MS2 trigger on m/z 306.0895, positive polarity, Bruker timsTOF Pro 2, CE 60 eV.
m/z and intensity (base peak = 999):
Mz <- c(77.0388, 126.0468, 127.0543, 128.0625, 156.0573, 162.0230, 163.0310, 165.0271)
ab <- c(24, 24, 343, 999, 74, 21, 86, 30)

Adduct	[M+H]+
Formula	C16H16ClNO3
Diagnostic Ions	77.0388 = phenyl
Smiles	O=C(O)C1CCN(C(=O)C2C3Cc4c(Cl)cccc4C32)C1
